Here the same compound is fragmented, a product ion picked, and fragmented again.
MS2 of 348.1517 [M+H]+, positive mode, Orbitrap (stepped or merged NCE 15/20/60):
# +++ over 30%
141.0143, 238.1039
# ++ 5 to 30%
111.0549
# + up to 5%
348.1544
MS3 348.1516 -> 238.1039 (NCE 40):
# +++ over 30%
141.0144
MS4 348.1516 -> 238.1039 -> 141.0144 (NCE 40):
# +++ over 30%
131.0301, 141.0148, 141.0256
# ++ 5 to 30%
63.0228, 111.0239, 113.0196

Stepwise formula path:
C18H20F2N3O2+ -(C5H6N2O)-> C13H14F2NO+ -(C6H11N)-> C7H3F2O+
Formula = C18H19F2N3O2
Smiles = C(=O)(c1ccc(F)cc1F)N1CCC(COc2ccc(C)nn2)CC1
